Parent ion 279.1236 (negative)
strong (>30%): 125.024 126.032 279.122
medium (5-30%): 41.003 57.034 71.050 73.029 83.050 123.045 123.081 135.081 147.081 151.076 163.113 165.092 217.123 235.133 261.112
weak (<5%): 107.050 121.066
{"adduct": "[M-H]-", "formula": "C15H20O5", "np_class": "Terpenoids > Sesquiterpenoids > Germacrane sesquiterpenoids", "smiles": "CC1=C2CC3OC3(C)CCC3OC3(C)CC2(O)OC1=O", "main_genus": "Smyrnium", "instrument": "Orbitrap ID-X", "collision_energy": "NCE 15/20/60 merged"}
